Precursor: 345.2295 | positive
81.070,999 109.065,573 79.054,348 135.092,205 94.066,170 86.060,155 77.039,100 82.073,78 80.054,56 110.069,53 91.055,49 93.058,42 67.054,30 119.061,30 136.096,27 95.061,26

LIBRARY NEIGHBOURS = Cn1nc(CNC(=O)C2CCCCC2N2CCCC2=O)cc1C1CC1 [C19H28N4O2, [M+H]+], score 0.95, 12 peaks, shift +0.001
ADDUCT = [M+H]+
CANDIDATE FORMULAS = C17H33N2O3P (-1.9 ppm), C19H28N4O2 (+2.9 ppm), C14H28F4N4O (+6.7 ppm), C17H27F3N4 (+10.0 ppm); 22 CHNOPSFCl formulas within 10 ppm
FORMULA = C19H28N4O2
PRECURSOR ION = C19H29N4O2+
SMILES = Cn1nc(C2CC2)cc1CNC(=O)C1CCCCC1N1CCCC1=O
INSTRUMENT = Bruker timsTOF Pro 2
COLLISION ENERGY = 60 eV
CCS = 180.4
